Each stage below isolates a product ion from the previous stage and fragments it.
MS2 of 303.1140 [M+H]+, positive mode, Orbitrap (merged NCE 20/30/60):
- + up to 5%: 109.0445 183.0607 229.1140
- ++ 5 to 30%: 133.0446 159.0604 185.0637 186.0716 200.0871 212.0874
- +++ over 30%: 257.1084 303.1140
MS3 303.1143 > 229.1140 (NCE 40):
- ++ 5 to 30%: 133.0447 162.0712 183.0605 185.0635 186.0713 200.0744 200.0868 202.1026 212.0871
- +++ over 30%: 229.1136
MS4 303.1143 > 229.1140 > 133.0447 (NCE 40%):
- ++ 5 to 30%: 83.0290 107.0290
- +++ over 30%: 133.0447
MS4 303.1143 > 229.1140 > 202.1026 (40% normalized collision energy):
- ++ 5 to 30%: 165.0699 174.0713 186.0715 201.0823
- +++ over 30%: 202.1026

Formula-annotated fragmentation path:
C16H16FN2O3+ -(C2H2O3)-> C14H14FN2+ -(C5H8N2)-> C9H6F+
C16H16FN2O3+ -(C2H2O3)-> C14H14FN2+ -(CHN)-> C13H13FN+
{"formula": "C16H15FN2O3", "smiles": "O=C(NCCCc1cccc(F)c1)c1ccnc(C(=O)O)c1"}
